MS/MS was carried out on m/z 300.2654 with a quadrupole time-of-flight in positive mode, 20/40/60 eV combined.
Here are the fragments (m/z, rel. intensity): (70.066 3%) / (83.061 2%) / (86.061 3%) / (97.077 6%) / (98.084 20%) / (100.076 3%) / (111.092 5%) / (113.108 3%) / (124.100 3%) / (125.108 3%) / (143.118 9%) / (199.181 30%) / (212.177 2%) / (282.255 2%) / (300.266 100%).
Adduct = [M+H]+
Formula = C16H33N3O2
Smiles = CCC(C)NC(=O)CN1CCN(CC(O)C(C)(C)C)CC1
Name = N-(butan-2-yl)-2-[4-(2-hydroxy-3,3-dimethylbutyl)piperazin-1-yl]acetamide
